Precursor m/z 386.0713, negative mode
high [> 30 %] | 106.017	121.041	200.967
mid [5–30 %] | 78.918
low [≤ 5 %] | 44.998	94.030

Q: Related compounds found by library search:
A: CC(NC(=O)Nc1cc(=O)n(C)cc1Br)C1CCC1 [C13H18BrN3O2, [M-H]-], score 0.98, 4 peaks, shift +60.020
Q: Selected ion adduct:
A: [M+HCOO]-
Q: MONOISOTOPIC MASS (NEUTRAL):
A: 341.0739
Q: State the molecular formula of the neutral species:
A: C14H20BrN3O2
Q: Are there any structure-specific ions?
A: 78.918 = bromide
Q: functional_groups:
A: urea; pyridine; aryl bromide
Q: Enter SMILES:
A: n1(C)cc(Br)c(NC(=O)NCC2(C(C)C)CC2)cc1=O
Q: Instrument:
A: Orbitrap ID-X
Q: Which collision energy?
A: NCE 60
